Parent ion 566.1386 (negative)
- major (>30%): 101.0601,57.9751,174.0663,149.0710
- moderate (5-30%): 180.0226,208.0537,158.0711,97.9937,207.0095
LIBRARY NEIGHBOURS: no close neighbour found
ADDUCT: [M-H]-
NEUTRAL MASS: 567.1458
CANDIDATE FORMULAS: C23H29N5O8S2 (+0.2 ppm), C26H24Cl2FN9O (-1.1 ppm), C26H28F2NO9P (-1.9 ppm); 323 CHNOPSFCl formulas within 5 ppm
FORMULA: C23H29N5O8S2
CLASS: Lactams / Beta lactams
GROUPS: ester, amide, lactam, carbamate, thioether, thiazole
SMILES: C(=O)(OCOC(=O)C(C)(C)C)C1=C(COC(N)=O)CSC2C(NC(=O)C(=CCC)c3csc(N)n3)C(=O)N12
NAME: Cefcapene pivoxil
INSTRUMENT: Orbitrap ID-X
COLLISION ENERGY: 60% (normalized)
